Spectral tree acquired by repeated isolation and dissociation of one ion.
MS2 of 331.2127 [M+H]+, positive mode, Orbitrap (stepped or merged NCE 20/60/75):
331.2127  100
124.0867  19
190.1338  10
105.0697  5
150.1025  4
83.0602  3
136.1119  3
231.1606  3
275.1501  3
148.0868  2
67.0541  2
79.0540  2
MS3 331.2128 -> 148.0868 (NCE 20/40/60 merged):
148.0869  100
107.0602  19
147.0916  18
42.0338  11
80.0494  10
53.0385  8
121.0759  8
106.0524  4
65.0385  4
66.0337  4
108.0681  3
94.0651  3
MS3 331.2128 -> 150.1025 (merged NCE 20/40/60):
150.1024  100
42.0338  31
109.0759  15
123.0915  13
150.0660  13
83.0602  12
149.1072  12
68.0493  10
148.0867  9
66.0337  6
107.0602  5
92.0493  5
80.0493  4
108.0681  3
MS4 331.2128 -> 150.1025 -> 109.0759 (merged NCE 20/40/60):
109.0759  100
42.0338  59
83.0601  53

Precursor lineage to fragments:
C18H27N4O2+ -(C10H17NO2)-> C8H10N3+
C18H27N4O2+ -(C10H15NO2)-> C8H12N3+ -(C2H3N)-> C6H9N2+
Assigned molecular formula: C18H26N4O2
Best-matching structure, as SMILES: c1c(C)nc(C)nc1N1C2CCC1CC1(C2)CN(C)C(=O)C(C)O1
